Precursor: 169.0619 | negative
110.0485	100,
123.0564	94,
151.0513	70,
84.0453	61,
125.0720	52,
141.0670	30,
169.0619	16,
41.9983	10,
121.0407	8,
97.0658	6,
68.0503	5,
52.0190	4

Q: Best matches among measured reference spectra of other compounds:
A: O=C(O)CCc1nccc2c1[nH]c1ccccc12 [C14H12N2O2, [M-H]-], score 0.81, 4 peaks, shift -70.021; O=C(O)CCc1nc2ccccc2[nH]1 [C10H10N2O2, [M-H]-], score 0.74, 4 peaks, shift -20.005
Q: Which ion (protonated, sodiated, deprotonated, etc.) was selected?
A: [M-H]-
Q: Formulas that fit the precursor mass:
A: C7H10N2O3 (+0.2 ppm), C5H12F2N2S (+1.5 ppm)
Q: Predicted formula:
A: C7H10N2O3
Q: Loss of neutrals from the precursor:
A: H2O (water) to 151.0513, CH2O2 (formic acid (or H2O + CO)) to 123.0564
Q: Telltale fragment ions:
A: 41.9983 = cyanate
Q: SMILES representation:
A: CC1=NN(C)C(=O)C1CC(=O)O
Q: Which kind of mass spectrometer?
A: Orbitrap ID-X
Q: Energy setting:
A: 30% (normalized)
